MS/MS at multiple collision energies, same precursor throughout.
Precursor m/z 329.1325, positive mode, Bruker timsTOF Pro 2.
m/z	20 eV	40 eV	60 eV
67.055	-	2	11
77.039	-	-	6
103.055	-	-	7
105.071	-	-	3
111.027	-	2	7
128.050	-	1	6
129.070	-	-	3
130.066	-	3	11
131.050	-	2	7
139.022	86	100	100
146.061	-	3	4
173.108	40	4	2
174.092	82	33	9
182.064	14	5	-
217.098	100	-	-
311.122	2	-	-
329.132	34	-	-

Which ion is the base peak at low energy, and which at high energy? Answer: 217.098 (C12H13N2O2+) and 139.022 (C7H7OS+), respectively.
Which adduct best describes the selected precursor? [M+H]+
Composition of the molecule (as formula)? C18H20N2O2S
2D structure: Cc1cc(C(=O)NCCN2CCc3ccccc3C2=O)sc1C
